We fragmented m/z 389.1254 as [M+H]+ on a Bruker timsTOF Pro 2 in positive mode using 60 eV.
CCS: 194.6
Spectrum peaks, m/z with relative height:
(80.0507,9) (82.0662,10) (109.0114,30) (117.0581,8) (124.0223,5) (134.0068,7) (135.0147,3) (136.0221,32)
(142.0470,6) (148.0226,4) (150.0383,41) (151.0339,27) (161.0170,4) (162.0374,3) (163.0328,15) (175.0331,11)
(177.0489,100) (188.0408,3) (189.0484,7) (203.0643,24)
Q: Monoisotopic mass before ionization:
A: 388.1169
Q: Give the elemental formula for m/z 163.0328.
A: C8H7N2S+
Q: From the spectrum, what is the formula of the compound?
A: C19H18F2N4OS
Q: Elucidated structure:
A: O=C(CN1CCN(c2nc3ccccc3s2)CC1)Nc1cc(F)cc(F)c1
